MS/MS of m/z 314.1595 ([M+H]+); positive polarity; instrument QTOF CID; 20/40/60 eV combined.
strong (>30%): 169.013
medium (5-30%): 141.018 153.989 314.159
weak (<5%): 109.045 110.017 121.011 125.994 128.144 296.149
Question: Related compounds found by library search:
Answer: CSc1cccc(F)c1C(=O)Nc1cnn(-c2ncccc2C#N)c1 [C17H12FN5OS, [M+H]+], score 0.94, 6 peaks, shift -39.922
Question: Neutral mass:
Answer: 313.1512
Question: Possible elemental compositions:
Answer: C14H18F3N5 (+2.5 ppm), C16H24FNO2S (+3.3 ppm), C8H21ClFN9O (-6.2 ppm), C13H22F3NO4 (+6.8 ppm); 24 CHNOPSFCl formulas within 10 ppm
Question: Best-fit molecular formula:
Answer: C16H24FNO2S
Question: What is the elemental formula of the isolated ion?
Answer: C16H25FNO2S+
Question: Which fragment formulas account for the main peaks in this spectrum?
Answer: 169.013 C8H6FOS+, 153.989 C7H3FOS+, 141.018 C7H6FS+, 128.144 C8H18N+, 125.994 C6H3FS+
Question: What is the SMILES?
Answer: CSc1cccc(F)c1C(=O)NC(CO)CCC(C)(C)C
